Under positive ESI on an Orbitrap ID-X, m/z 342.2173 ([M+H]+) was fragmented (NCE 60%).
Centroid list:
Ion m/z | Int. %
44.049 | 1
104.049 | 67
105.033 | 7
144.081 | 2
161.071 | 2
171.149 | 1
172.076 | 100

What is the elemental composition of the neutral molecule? C20H27N3O2. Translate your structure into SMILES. Cc1nc(-c2ccccc2)oc1CN1CCN(CC2CCCO2)CC1.
